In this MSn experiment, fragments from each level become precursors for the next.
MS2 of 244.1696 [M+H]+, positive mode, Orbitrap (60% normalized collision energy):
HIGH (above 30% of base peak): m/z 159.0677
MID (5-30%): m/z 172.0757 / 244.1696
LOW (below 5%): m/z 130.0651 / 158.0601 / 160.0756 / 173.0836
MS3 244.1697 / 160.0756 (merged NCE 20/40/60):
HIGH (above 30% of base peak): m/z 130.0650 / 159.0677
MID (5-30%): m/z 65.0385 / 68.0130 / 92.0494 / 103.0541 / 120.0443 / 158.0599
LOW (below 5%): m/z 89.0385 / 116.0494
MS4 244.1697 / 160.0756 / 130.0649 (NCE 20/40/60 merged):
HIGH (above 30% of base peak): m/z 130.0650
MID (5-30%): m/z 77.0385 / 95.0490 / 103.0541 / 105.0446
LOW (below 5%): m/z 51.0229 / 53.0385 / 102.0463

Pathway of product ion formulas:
C16H22NO+, minus C6H12 gives C10H10NO+, minus CH2O gives C9H8N+
Composition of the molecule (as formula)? C16H21NO. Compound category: Organoheterocyclic compounds > Quinolines and derivatives. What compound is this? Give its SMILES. CCCCCCCc1cc(=O)c2ccccc2[nH]1. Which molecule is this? 2-heptylquinolin-4(1H)-one.
